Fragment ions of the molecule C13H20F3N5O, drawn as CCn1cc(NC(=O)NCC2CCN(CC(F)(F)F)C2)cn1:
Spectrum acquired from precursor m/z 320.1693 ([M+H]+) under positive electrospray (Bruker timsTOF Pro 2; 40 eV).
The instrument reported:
strong (>30%): 164.069 [C7H9F3N+] 166.084 [C7H11F3N+]
medium (5-30%): 95.061 [C5H7N2+] 110.021 [C3H3F3N+] 110.035 [C4H4N3O+] 110.071 [C5H8N3+] 112.037 [C3H5F3N+] 112.087 [C5H10N3+] 138.053 [C5H7F3N+] 138.067 [C6H8N3O+] 183.111 [C7H14F3N2+] 209.090 [C8H12F3N2O+]
weak (<5%): 152.069 [C6H9F3N+]
Collision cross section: 171.9
